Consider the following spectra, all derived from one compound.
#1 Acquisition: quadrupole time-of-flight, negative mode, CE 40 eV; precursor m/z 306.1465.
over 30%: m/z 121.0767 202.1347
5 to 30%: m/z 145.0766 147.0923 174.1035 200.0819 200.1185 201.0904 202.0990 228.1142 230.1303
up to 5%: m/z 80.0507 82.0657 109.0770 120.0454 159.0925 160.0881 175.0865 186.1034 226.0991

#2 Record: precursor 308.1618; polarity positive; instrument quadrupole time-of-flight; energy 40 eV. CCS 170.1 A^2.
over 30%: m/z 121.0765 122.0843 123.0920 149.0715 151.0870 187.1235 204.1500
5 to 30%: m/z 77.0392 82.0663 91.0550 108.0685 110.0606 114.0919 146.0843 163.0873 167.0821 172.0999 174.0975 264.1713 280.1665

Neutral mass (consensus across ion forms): 307.1538 from 306.1465 as [M-H]-, 307.1545 from 308.1618 as [M+H]+
Assigned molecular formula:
C15H21N3O4
Can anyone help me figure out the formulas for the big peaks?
from the [M+H]+ precursor, 204.1500 C12H18N3+; 151.0870 C8H11N2O+; 149.0715 C8H9N2O+; 122.0843 C7H10N2+; 121.0765 C7H9N2+
Report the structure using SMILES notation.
CCc1nnc(C)cc1C(=O)N1CCCC1(COC)C(=O)O
